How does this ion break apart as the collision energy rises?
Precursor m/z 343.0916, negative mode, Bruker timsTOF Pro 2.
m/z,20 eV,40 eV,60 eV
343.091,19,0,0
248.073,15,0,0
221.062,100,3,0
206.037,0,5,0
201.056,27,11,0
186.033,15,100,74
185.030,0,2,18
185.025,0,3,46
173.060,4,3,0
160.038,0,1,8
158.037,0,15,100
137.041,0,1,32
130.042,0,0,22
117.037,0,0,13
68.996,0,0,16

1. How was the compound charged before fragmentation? [M-H]-
2. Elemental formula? C15H15F3N2O4
3. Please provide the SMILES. COc1cccc(CCC(=O)Nc2c(OC(F)F)noc2C)c1F
